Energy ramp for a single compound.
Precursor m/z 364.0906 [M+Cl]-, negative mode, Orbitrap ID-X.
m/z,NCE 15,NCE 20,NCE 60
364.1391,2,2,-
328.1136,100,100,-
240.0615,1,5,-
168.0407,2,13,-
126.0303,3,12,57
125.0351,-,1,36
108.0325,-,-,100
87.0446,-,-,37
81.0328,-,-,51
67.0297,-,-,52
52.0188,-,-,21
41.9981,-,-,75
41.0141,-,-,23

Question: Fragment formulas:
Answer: 328.1136 C13H18N3O7-, 168.0407 C6H6N3O3-, 126.0303 C4H4N3O2-, 125.0351 C5H5N2O2-, 87.0446 C4H7O2-, 81.0328 C3H3N3-, 67.0297 C3H3N2-, 41.9981 CNO-
Question: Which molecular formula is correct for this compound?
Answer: C13H19N3O7
Question: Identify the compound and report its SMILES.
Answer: CC(C)C(=O)OCC1OC(n2ccc(NO)nc2=O)C(O)C1O
